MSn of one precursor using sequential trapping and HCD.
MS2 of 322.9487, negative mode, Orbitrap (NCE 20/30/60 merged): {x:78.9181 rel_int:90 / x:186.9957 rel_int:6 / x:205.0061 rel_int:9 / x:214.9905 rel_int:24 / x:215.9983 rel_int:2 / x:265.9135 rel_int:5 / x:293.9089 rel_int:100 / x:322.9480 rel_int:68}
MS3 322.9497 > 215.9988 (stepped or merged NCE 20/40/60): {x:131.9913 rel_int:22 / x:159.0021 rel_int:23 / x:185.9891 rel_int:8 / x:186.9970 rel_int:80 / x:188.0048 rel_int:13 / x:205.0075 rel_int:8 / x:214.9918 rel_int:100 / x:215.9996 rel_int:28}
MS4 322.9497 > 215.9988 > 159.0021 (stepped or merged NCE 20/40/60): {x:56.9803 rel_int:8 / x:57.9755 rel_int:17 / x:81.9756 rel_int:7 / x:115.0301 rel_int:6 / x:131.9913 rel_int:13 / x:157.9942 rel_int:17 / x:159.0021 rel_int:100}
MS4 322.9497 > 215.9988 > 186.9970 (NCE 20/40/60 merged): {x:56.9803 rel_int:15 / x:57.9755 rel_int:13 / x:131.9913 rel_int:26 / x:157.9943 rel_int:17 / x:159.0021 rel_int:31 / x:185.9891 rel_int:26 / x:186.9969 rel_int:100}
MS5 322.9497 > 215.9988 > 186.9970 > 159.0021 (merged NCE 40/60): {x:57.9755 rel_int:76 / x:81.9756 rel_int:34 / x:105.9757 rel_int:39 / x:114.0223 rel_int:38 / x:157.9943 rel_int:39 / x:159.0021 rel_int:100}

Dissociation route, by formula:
C12H8BrN2O2S- -(C2H4Br)-> C10H4N2O2S- -(CHO)-> C9H3N2OS- -(CO)-> C8H3N2S-
PRECURSOR_TYPE: [M-H]-
Proposed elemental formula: C12H9BrN2O2S
Give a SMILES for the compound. CCOc1c(Br)ccc2c1sc1nc[nH]c(=O)c12
Proper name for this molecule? 7-bromo-8-ethoxy[1]benzothieno[2,3-d]pyrimidin-4(3H)-one
